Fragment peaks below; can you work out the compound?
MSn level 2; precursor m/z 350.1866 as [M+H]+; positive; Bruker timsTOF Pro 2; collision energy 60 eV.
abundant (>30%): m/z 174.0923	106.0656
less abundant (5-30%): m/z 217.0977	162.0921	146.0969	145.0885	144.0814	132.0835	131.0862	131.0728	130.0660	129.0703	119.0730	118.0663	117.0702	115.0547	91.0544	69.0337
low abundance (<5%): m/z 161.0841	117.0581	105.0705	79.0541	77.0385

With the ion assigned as [M+H]+, the free molecule has mass 350.1866 - 1.0073 = 349.1793.
Taking C21H23N3O2 from the 39 candidates at 10 ppm (+0.8 ppm error, RDBE 12).
Annotated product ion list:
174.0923 C11H12NO+, loss of C10H12N2O
162.0921 C10H12NO+, loss of C11H12N2O
146.0969 C10H12N+, loss of C11H12N2O2
106.0656 C7H8N+, loss of C14H16N2O2
91.0544 C7H7+, loss of C14H17N3O2; benzyl/tropylium
Substructures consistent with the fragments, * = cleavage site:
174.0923 *Cc1ccc(N2CCCC2=O)cc1
106.0656 *NCc1ccc(*)cc1
Structure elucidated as O=C1CCCN1c1ccc(CNC(=O)N2CCC2c2ccccc2)cc1; its formula is C21H23N3O2.
